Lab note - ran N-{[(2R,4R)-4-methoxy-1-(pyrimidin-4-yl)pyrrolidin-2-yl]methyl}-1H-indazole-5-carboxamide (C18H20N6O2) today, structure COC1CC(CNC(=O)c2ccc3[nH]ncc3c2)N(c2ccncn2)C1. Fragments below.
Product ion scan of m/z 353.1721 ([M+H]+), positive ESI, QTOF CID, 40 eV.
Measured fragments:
# Intense [over 30%]
145.040
# Moderate [5 to 30%]
117.045 160.087 192.114 209.140
# Faint [up to 5%]
120.056 137.058 152.082
Ion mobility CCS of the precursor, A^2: 191.5
